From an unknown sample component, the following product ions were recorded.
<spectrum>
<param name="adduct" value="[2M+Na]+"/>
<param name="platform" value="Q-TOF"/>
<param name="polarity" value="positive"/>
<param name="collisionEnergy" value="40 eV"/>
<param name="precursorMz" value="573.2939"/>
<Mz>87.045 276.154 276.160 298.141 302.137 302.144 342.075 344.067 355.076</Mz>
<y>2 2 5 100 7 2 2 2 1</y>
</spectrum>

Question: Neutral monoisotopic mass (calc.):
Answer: 275.1521
Question: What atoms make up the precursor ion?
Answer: C32H42N2NaO6+
Question: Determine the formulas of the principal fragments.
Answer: 298.141 C16H21NNaO3+
Question: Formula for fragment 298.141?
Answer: C16H21NNaO3+
Question: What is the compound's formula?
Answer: C16H21NO3
Question: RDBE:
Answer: 7
Question: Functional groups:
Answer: amide; benzene ring
Question: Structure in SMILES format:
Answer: CN(CC1CCCOC1)C(=O)C1COc2ccccc21
Question: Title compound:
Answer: N-methyl-N-[(oxan-3-yl)methyl]-2,3-dihydro-1-benzofuran-3-carboxamide
